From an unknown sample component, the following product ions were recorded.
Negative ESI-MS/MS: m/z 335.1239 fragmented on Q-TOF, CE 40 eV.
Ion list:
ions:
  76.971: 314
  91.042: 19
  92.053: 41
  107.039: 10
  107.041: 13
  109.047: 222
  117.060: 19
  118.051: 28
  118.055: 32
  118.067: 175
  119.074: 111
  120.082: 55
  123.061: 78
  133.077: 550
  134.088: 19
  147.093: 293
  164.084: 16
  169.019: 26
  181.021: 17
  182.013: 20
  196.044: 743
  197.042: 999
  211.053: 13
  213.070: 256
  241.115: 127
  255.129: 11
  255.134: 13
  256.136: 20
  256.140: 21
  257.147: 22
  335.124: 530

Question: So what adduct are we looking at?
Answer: [M-H]-
Question: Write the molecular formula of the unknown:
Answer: C17H21FN2O2S
Question: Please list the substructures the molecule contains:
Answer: secondary amine, aniline nitrogen, sulfonamide, benzene ring, aryl fluoride
Question: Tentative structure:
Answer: Cc1cc(F)ccc1CNC(C)c1cccc(NS(C)(=O)=O)c1
